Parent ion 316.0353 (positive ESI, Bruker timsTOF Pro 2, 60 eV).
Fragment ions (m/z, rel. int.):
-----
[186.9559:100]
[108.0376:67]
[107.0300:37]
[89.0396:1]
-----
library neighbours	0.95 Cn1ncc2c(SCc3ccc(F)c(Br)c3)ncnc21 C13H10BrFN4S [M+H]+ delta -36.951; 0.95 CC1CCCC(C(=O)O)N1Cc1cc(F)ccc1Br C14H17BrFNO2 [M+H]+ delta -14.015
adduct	[M+H]+
neutral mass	315.0270
formula	C13H15BrFNO2
smiles	C1CC(C(=O)O)CN(Cc2cc(Br)ccc2F)C1
name	1-[(5-bromo-2-fluorophenyl)methyl]piperidine-3-carboxylic acid
